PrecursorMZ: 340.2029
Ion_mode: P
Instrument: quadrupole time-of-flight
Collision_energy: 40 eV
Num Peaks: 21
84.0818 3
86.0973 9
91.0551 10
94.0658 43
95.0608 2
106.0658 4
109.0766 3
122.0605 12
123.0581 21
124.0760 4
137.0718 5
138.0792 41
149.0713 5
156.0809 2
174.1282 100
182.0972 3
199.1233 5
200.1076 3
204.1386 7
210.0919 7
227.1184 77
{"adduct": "[M+H]+", "precursor_ion": "C20H26N3O2+", "fragments": "227.1184 C14H15N2O+, 204.1386 C13H18NO+, 174.1282 C12H16N+, 138.0792 C7H10N2O+, 122.0605 C7H8NO+, 94.0658 C6H8N+, 91.0551 C7H7+, 86.0973 C5H12N+", "diagnostic_ions": "91.0551 = benzyl/tropylium", "formula": "C20H25N3O2", "smiles": "Cn1ccc(CNC(C(=O)N2CCCCC2)c2ccccc2)cc1=O"}
